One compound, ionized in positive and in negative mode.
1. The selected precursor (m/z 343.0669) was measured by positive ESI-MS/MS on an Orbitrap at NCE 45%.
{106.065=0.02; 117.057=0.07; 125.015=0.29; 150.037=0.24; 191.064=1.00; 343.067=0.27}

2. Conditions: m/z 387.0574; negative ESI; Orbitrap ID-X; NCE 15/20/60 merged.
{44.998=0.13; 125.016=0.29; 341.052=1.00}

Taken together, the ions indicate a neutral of 342.0596 from 343.0669 as [M+H]+, 342.0592 from 387.0574 as [M+HCOO]-.
Candidate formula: C18H15ClN2OS. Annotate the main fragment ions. from the [M+HCOO]- precursor, 341.052 C18H14ClN2OS-; 125.016 C7H6Cl-. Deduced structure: s1cc(-c2cccc(NC(=O)Cc3ccc(Cl)cc3)c2)nc1C.
